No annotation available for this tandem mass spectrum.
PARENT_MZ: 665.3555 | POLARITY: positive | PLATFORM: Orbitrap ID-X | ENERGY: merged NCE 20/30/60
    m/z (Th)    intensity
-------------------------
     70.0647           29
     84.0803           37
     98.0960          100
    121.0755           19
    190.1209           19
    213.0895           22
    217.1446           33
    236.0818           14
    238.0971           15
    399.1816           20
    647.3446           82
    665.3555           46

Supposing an [M+H]+ ion, M works out to 665.3555 - 1.0073 = 664.3482 Da.
Q: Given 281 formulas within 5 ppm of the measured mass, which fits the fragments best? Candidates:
C33H49FN4O9 -0.2 ppm, 100%
C37H52N4O3S2 +0.2 ppm, 100%
C29H48N10O6S +0.5 ppm, 100%
C37H44N8O4 -0.5 ppm, 100%
Rather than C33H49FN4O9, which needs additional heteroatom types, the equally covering C37H44N8O4 is selected (-0.5 ppm, RDBE 20).
Given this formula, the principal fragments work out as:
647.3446 C37H43N8O3+, loss of water (H2O)
399.1816 C24H23N4O2+, loss of C13H22N4O2
217.1446 C12H17N4+, loss of C25H28N4O4
190.1209 C10H14N4+, loss of C27H31N4O4
98.0960 C6H12N+, loss of C31H33N7O4
84.0803 C5H10N+, loss of C32H35N7O4
70.0647 C4H8N+, loss of C33H37N7O4
Answer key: Fenebrutinib (C37H44N8O4); SMILES N(c1ccc(N2CCN(C3COC3)CC2C)cn1)c1cc(-c2ccnc(N3CCn4c(cc5c4CC(C)(C)C5)C3=O)c2CO)cn(C)c1=O
Can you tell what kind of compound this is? Piperazines
